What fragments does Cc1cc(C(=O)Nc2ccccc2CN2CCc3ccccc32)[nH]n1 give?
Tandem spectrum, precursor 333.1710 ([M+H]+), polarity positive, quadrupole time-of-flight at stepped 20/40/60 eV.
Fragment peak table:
77.038 | 0.02
95.060 | 0.43
104.050 | 0.02
106.065 | 0.08
109.040 | 0.41
132.045 | 0.35
214.098 | 1.00
333.171 | 0.11
CCS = 178.6
